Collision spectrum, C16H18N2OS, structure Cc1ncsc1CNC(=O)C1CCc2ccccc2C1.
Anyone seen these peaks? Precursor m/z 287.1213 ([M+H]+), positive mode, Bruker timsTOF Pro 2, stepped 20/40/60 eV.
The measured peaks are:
MZ:
85.0113 91.0549 95.0610 100.0221 102.0380 112.0220 115.0550 116.0624 129.0703 131.0860 287.1223
height:
4 30 4 14 2 27 4 7 6 53 100
label:
- [C7H7+] - [C4H6NS+] - [C5H6NS+] [C9H7+] [C9H8+] [C10H9+] [C10H11+] [C16H19N2OS+]
CCS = 165.9
